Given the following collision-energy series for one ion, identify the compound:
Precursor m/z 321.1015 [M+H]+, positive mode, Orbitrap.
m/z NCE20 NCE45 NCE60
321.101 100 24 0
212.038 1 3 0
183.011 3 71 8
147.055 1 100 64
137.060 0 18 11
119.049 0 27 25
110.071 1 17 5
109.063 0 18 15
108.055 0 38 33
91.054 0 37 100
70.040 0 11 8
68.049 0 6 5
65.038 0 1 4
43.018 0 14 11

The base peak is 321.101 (C14H17N4O3S+) when the collision energy is low and 91.054 (C7H7+) when it is high.
Exercise: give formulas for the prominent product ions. 183.011 C8H7O3S+; 119.049 C8H7O+; 110.071 C5H8N3+; 109.063 C5H7N3+; 108.055 C5H6N3+; 91.054 C7H7+; 70.040 C2H4N3+; 43.018 C2H3O+. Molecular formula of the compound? C14H16N4O3S. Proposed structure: CC(=O)c1ccc(S(=O)(=O)N2CC(Cn3cncn3)C2)cc1.
